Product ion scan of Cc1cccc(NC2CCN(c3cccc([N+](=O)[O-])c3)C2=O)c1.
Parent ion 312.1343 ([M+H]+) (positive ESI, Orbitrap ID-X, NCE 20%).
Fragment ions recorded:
m/z: 312.1342 | I: 0.08; m/z: 174.0914 | I: 0.02; m/z: 151.0501 | I: 0.09; m/z: 134.0963 | I: 1.00; m/z: 107.0728 | I: 0.10.
